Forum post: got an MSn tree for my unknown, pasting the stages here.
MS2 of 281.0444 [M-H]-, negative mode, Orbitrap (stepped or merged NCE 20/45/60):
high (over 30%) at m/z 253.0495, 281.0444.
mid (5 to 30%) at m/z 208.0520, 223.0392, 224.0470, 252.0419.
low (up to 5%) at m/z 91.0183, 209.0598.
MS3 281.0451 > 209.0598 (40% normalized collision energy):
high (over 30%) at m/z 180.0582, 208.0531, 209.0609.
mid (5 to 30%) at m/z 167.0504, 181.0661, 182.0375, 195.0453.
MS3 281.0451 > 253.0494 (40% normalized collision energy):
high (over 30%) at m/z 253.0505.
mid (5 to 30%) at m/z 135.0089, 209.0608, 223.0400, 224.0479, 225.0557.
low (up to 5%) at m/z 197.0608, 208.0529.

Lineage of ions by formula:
C16H9O5- -(C2O3)-> C14H9O2-
C16H9O5- -(CO)-> C15H9O4-
Formula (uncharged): C16H10O5
Structure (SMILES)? O=c1c(-c2ccc3c(c2)OCO3)coc2cc(O)ccc12
Proper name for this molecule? Pseudobaptigenin
